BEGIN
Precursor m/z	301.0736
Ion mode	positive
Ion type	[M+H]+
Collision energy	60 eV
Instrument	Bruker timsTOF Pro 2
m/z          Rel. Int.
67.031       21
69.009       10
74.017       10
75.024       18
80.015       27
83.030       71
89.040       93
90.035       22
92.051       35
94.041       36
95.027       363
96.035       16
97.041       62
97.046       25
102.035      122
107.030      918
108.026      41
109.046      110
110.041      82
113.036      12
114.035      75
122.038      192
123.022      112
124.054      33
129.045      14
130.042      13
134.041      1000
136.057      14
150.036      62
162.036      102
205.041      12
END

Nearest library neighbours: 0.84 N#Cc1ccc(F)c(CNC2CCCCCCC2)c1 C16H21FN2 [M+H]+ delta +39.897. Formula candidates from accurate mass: C14H9FN4O3 (+1.5 ppm), C8H15Cl2FN6O (-1.7 ppm), C11H10F2N4O4 (-2.3 ppm), C11H16ClF3N2S (-3.9 ppm), C10H15ClF2N2O4 (-8.4 ppm); 54 CHNOPSFCl formulas within 10 ppm. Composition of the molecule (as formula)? C14H9FN4O3. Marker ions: 109.046 = fluorobenzyl. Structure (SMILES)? O=C(Nc1cc(-c2ccccc2F)no1)c1ccc(=O)[nH]n1. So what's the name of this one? N-[3-(2-fluorophenyl)-1,2-oxazol-5-yl]-6-oxo-1,6-dihydropyridazine-3-carboxamide.
